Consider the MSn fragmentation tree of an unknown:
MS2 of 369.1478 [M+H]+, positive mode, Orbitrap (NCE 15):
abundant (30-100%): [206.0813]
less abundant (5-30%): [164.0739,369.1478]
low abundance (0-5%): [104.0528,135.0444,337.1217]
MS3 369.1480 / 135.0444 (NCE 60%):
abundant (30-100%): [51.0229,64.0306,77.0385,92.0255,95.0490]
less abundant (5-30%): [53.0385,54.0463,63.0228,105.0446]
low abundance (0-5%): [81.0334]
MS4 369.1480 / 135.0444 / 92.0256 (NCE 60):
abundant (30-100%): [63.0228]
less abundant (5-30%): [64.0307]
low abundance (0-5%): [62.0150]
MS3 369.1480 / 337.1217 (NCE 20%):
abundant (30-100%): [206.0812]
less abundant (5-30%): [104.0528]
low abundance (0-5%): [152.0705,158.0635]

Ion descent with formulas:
C17H25N2O5S+, minus C9H18N2O3S gives C8H7O2+, minus C2H3O gives C6H4O+
C17H25N2O5S+, minus CH4O gives C16H21N2O4S+
Formula: C17H24N2O5S
Smiles: C(CSC)C(NC(=O)CCNC(=O)c1cccc(OC)c1)C(=O)OC
